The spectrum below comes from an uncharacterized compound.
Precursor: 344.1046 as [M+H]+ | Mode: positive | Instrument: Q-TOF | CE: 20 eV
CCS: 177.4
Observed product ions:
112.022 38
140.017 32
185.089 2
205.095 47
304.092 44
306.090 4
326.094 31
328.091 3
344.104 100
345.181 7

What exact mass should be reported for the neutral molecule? 343.0966. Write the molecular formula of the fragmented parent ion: C15H17F3N3OS+. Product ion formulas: 304.092 C15H15FN3OS+, 205.095 C9H12F3N2+, 112.022 C5H6NS+. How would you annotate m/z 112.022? C5H6NS+. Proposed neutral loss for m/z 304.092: F2H2. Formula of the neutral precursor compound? C15H16F3N3OS. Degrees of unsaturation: 8. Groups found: amide; aniline nitrogen; benzene ring; thiazole; trifluoromethyl. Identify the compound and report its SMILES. Cc1nc(CC(=O)Nc2ccc(N(C)C)cc2C(F)(F)F)cs1.
